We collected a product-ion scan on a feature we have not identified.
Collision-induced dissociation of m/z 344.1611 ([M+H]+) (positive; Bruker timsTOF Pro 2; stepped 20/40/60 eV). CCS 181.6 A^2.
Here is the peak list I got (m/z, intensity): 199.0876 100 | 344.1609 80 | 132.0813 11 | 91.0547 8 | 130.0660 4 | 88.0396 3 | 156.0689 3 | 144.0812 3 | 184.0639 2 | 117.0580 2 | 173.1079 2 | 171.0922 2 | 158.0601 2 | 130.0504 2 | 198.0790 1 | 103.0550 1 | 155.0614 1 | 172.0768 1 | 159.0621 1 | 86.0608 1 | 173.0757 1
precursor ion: C18H22N3O4+
fragments: 199.0876 C12H11N2O+; 156.0689 C10H8N2+; 91.0547 C7H7+; 88.0396 C3H6NO2+
formula: C18H21N3O4
smiles: Cc1ccccc1-n1ncc(C(=O)N2CCOC(CC(=O)O)C2)c1C
